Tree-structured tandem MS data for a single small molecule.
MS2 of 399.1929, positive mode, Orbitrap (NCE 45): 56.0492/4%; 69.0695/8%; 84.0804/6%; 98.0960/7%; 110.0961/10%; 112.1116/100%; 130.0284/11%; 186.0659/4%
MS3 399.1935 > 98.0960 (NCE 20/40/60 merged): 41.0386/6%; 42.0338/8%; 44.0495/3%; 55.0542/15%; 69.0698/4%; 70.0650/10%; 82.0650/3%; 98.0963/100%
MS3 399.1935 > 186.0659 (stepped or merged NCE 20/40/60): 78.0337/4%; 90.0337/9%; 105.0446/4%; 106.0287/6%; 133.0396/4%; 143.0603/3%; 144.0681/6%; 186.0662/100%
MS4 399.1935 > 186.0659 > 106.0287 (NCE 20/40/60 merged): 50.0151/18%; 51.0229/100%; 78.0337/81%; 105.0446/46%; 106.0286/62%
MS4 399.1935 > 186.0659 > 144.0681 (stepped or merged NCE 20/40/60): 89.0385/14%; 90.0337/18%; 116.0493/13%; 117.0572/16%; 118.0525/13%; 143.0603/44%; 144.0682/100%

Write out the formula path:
C23H23N6O+ -(C17H11N5O)-> C6H12N+
Adduct: [M+H]+
Formula: C23H22N6O
Name: 4-(3-{1-[2-(PIPERIDIN-1-YL)ETHYL]-1H-1,3-BENZODIAZOL-5-YL}-1,2,4-OXADIAZOL-5-YL)BENZONITRILE
Smiles: N#Cc1ccc(-c2nc(-c3ccc4c(c3)ncn4CCN3CCCCC3)no2)cc1
